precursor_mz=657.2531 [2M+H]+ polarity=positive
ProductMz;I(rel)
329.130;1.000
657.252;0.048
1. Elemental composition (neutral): C18H17FN2O3
2. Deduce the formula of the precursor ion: C36H35F2N4O6+
3. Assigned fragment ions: 329.130 C18H18FN2O3+
4. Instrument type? Bruker timsTOF Pro 2
5. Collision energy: 20 eV
6. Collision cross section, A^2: 233.0
